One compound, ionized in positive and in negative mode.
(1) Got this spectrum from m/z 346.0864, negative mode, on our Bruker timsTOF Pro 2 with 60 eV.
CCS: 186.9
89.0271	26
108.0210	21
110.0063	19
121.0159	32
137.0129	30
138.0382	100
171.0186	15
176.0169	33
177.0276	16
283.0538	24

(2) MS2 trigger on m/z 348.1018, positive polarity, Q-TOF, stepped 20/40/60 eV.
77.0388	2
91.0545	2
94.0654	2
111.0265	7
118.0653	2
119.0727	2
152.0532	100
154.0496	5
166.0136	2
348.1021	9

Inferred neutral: 347.0937 from 346.0864 as [M-H]-; 347.0945 from 348.1018 as [M+H]+
State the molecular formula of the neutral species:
C16H17N3O4S
Fragment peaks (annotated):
from the [M+H]+ precursor, 152.0532 C8H10NS+
Can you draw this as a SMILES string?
CN(Cc1nc2c(s1)CCCC2)C(=O)c1cccc([N+](=O)[O-])c1O
